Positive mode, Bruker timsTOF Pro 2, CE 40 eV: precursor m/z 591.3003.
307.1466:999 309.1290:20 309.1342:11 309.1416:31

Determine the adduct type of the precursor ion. [2M+Na]+
Which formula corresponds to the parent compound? C14H24N2O2S
